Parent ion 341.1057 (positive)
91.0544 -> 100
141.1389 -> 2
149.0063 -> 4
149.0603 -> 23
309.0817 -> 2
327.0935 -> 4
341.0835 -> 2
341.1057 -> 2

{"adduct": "[M+H]+", "neutral_mass": "340.0994", "candidate_formulas": "C15H18FN2O4P (-1.2 ppm), C19H17ClN2O2 (+1.7 ppm), C17H16N4O2S (-2.9 ppm), C15H10F2N8 (-3.6 ppm), C18H22Cl2O2 (-3.7 ppm); 45 CHNOPSFCl formulas within 5 ppm", "formula": "C17H16N4O2S", "fragments": "327.0935 C16H15N4O2S+; 149.0603 C9H9O2+; 149.0063 C8H5OS+; 91.0544 C7H7+", "diagnostic_ions": "91.0544 = benzyl/tropylium", "rdbe": "12", "smiles": "COC(=O)c1ccc(CSc2nnnn2Cc2ccccc2)cc1", "instrument": "Orbitrap ID-X", "collision_energy": "20% (normalized)"}
